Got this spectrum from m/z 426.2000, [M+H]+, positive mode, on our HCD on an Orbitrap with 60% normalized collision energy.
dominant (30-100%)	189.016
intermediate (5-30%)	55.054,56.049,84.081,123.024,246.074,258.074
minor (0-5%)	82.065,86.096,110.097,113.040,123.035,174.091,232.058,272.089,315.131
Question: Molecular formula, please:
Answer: C21H26F3N3O3
Question: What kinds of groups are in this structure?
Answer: amide; lactam; tertiary amine; benzene ring; trifluoromethyl
Question: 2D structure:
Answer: O=C(c1ccccc1OC(F)(F)F)N1CCCN(C2CCN(CC3CC3)C2=O)CC1
Question: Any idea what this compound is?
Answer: 1-(CYCLOPROPYLMETHYL)-3-{4-[2-(TRIFLUOROMETHOXY)BENZOYL]-1,4-DIAZEPAN-1-YL}PYRROLIDIN-2-ONE
